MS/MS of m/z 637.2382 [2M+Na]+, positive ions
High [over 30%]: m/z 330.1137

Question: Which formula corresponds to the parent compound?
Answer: C16H21NO3S
Question: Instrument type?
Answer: Bruker timsTOF Pro 2
Question: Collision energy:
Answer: 40 eV
Question: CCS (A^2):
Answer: 235.2
